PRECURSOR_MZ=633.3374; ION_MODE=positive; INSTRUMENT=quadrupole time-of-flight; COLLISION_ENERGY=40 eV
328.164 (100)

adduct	[2M+Na]+
neutral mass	305.1739
formula	C16H23N3O3
fragments	328.164 C16H23N3NaO3+
